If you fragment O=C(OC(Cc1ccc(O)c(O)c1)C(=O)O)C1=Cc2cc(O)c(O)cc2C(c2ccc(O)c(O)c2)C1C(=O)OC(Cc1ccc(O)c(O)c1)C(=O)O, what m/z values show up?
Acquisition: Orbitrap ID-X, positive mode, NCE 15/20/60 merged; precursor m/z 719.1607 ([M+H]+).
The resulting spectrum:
dominant (30-100%): 295.0600 [C17H11O5+]; 181.0491 [C9H9O4+]. intermediate (5-30%): 249.0543 [C16H9O3+]; 221.0595 [C15H9O2+]; 139.0385; 111.0435 [C6H7O2+]; 135.0436 [C8H7O2+]; 285.0758 [C16H13O5+]; 267.0648 [C16H11O4+]. minor (0-5%): 93.0332 [C6H5O+].
